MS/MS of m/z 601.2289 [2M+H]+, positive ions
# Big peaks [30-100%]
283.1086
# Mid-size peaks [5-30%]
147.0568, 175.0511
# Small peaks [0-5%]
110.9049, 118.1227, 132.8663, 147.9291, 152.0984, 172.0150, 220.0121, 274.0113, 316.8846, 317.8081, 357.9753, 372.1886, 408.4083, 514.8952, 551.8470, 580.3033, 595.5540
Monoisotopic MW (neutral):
300.1110
Formula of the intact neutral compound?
C16H16N2O4
Formula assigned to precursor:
C32H33N4O8+
Sum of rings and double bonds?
10
Candidate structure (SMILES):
Cc1nc2cc(NC(=O)C3CC=CCC3C(=O)O)ccc2o1
Instrument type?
Bruker timsTOF Pro 2
Which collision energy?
60 eV
Collision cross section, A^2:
227.6
